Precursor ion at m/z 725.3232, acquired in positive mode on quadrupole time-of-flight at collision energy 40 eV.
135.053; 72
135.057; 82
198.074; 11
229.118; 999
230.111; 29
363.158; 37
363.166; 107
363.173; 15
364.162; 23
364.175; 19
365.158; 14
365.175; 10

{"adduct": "[2M+H]+", "formula": "C18H23FN4OS"}
